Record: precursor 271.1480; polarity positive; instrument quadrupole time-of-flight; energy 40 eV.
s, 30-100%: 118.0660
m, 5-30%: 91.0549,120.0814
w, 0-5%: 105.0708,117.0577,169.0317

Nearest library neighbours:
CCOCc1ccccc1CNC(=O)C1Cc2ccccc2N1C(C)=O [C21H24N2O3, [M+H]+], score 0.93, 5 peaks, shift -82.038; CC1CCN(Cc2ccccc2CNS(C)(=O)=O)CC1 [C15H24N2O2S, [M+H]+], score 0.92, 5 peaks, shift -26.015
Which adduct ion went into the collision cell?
[M+H]+
Possible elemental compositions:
C13H22N2O2S (+1.9 ppm), C11H24FO4P (+4.1 ppm), C9H22N2O7 (-7.3 ppm); 16 CHNOPSFCl formulas within 10 ppm
Neutral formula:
C13H22N2O2S
Main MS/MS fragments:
120.0814 C8H10N+; 118.0660 C8H8N+; 105.0708 C8H9+; 91.0549 C7H7+
Any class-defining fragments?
91.0549 = benzyl/tropylium
Tentative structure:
N(Cc1ccccc1CN(C)C(C)C)S(C)(=O)=O
Which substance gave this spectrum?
N-[(2-{[methyl(propan-2-yl)amino]methyl}phenyl)methyl]methanesulfonamide
